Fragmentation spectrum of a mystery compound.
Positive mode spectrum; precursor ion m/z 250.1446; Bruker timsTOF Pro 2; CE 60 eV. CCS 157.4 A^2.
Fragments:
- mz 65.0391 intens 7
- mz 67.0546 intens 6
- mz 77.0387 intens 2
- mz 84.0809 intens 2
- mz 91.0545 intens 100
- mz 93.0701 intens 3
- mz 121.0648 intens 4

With [M+H]+ as the ion type, we get M = 250.1446 - 1.0073 = 249.1373.
Formula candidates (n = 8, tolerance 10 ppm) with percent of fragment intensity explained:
C7H19N7OS +0.6 ppm, 14%
C14H19NO3 +3.3 ppm, 100%
C12H21F2NS +4.2 ppm, 14%
C12H16FN5 -6.6 ppm, 100%
C7H16FN7O2 +9.5 ppm, 17%
Fragments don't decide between C14H19NO3 and C12H16FN5 here. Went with C14H19NO3 (+3.3 ppm, RDBE 6).
Major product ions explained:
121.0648 C8H9O+, loss of C6H11NO2
91.0545 C7H7+, loss of C7H13NO3; benzyl/tropylium
67.0546 C5H7+, loss of C9H13NO3
65.0391 C5H5+, loss of C9H15NO3
Q: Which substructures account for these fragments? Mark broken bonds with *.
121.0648 *Cc1ccccc1OC
91.0545 *Cc1ccccc1*
67.0546 *C1CCC(*)C1
65.0391 *C1CCC(*)C1
Formula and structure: C14H19NO3; COc1ccccc1CC(=O)NC1CCC(O)C1
